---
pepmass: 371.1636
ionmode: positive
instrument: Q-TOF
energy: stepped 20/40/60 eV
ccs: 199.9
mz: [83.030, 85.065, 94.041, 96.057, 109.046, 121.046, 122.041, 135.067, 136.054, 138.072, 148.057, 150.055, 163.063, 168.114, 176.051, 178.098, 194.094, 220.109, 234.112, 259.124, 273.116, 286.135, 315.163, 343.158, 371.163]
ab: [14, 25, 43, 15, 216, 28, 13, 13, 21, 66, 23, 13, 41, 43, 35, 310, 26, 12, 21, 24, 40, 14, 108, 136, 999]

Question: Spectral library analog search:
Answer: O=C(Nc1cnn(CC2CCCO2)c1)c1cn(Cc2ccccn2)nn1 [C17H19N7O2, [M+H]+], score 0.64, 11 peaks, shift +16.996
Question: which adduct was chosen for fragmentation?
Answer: [M+H]+
Question: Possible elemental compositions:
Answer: C15H20F2N6O3 (-0.5 ppm), C12H27ClN6O3S (+2.5 ppm), C18H19FN6O2 (+2.6 ppm), C17H26F4O2S (-7.1 ppm), C18H24F2N2O2S (+9.9 ppm); 83 CHNOPSFCl formulas within 10 ppm
Question: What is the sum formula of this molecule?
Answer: C18H19FN6O2
Question: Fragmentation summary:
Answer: 109.046 C7H6F+
Question: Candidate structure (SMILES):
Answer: O1CCCC1Cn1cc(NC(=O)c2cn(Cc3cccc(F)c3)nn2)cn1
